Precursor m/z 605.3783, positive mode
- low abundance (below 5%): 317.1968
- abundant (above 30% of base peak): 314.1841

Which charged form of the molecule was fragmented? [2M+Na]+
What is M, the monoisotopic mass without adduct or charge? 291.1947
Which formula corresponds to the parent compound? C16H25N3O2
Instrument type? Bruker timsTOF Pro 2
CE: 20 eV
Collision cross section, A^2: 262.6
